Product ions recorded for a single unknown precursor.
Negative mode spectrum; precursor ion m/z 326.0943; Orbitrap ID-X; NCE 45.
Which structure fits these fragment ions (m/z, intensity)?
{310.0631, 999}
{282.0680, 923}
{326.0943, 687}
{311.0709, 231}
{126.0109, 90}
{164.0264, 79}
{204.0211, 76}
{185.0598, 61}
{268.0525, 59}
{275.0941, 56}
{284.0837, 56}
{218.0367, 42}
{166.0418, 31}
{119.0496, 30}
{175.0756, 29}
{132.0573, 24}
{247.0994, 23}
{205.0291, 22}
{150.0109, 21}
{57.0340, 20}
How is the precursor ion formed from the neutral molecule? [M-H]-. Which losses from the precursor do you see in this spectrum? CH3 (a methyl radical) to 311.0709. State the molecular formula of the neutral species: C19H18ClNO2. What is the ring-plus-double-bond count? 11. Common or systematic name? 3-(4-chloroanilino)-5-(4-methoxyphenyl)-2-cyclohexen-1-one. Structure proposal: COc1ccc(C2CC(=O)C=C(Nc3ccc(Cl)cc3)C2)cc1.
